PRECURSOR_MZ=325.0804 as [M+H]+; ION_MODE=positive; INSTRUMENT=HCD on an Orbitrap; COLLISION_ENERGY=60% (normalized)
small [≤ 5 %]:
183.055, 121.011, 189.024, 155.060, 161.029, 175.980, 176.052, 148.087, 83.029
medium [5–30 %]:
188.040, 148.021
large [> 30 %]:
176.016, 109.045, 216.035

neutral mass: 324.0733
precursor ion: C18H14FN2OS+
fragments: 216.035 C11H8N2OS+, 188.040 C10H8N2S+, 176.016 C9H6NOS+, 148.021 C8H6NS+, 109.045 C7H6F+
diagnostic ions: 109.045 = fluorobenzyl
formula: C18H13FN2OS
rdbe: 13
groups: nitrile; thioether; benzene ring; pyridine; aryl fluoride
smiles: N#CCSc1nccc2c(OCc3ccc(F)cc3)cccc12
